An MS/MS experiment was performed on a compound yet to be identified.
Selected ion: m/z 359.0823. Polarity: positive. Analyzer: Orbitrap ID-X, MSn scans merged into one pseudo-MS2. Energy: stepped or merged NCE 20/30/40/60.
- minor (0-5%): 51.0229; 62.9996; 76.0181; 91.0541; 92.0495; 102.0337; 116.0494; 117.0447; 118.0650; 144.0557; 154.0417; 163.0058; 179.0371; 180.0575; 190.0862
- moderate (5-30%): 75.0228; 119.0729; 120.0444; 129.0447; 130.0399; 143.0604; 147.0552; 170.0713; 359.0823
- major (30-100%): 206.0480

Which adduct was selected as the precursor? [M+H]+
Computed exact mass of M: 358.0752
Product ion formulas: 206.0480 C10H9ClN3+; 143.0604 C9H7N2+; 129.0447 C8H5N2+
m/z 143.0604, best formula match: C9H7N2+
Predicted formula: C18H16Cl2N4
Structural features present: aniline nitrogen; benzene ring; piperazine; aryl chloride
Resolved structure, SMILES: Clc1ccc(N2CCN(c3nc4ccccc4nc3Cl)CC2)cc1
